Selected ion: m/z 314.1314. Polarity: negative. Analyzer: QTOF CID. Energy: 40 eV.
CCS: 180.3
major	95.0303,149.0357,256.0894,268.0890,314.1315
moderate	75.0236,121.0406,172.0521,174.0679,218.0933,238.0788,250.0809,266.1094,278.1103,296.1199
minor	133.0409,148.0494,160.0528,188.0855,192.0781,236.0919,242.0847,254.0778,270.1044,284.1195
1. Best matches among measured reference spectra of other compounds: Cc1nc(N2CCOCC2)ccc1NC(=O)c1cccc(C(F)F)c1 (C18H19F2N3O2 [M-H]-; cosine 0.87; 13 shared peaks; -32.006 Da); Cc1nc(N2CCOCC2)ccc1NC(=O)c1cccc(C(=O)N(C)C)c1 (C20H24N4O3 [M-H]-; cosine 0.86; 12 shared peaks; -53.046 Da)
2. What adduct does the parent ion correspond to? [M-H]-
3. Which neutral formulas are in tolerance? C17H18FN3O2 (+1.2 ppm), C12H19ClFN7 (+3.9 ppm), C11H20F3N3O4 (-6.1 ppm), C13H24ClF2NO3 (-8.3 ppm); 34 CHNOPSFCl formulas within 10 ppm
4. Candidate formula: C17H18FN3O2
5. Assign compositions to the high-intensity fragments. 268.0890 C15H11FN3O-, 256.0894 C14H11FN3O-, 218.0933 C11H12N3O2-, 172.0521 C9H6N3O-, 95.0303 C6H4F-
6. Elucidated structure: O=C(Nc1ccc(N2CCOCC2)nc1C)c1cccc(F)c1
